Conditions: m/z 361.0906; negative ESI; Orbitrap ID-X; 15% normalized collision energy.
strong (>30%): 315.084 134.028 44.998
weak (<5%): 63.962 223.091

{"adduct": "[M+HCOO]-", "neutral_mass": "316.0915", "candidate_formulas": "C10H21O9P (+0.2 ppm), C11H21ClO8 (-0.3 ppm), C15H15F3O4 (+0.5 ppm), C13H20N2O3S2 (+2.7 ppm), C18H17FO2S (-2.9 ppm); 33 CHNOPSFCl formulas within 5 ppm", "formula": "C13H20N2O3S2", "neutral_losses": "CH2O2 (formic acid from the adduct) to 315.084", "smiles": "Cc1ccc(CC(C)NC(=O)N2CCS(=O)(=O)CC2)s1"}
